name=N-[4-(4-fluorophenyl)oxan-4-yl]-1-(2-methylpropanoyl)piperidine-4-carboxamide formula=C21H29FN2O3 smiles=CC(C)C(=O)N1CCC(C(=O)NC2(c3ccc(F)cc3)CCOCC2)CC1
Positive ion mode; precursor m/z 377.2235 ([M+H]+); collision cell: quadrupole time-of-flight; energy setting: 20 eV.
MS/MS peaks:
109.046 3 C7H6F+
112.076 6 C6H10NO+
129.103 7 C6H13N2O+
149.077 3 C10H10F+
161.076 3 C11H10F+
179.088 53 C11H12FO+
199.145 100 C10H19N2O2+
377.224 11 C21H30FN2O3+
CCS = 186.0
